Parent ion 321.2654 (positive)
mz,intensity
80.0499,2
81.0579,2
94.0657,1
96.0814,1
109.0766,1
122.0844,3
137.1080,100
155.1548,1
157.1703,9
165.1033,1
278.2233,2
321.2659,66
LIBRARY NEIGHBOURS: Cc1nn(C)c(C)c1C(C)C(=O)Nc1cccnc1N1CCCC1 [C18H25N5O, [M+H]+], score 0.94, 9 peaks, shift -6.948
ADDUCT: [M+H]+
FORMULA: C18H32N4O
SMILES: Cc1nn(C)c(C)c1C(C)C(=O)N1CCN(CCC(C)C)CC1
INSTRUMENT: Bruker timsTOF Pro 2
COLLISION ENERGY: stepped 20/40/60 eV
CCS: 178.7
